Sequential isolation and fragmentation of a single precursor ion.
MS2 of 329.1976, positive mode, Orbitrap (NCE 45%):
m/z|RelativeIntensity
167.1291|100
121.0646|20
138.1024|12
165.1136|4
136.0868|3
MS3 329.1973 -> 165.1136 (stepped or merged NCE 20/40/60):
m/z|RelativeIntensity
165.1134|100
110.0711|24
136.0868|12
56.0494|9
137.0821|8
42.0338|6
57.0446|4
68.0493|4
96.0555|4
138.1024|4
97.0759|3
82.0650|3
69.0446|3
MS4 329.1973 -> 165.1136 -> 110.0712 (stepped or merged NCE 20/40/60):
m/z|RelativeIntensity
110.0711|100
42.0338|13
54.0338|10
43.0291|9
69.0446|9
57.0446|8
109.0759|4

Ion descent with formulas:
C18H25N4O2+ -(C10H12O2)-> C8H13N4+ -(C3H5N)-> C5H8N3+
adduct	[M+H]+
formula	C18H24N4O2
smiles	COc1ccc(CCC(=O)N2CCCC(c3n[nH]c(C)n3)C2)cc1
name	3-(4-METHOXYPHENYL)-1-[3-(5-METHYL-4H-1,2,4-TRIAZOL-3-YL)PIPERIDIN-1-YL]PROPAN-1-ONE
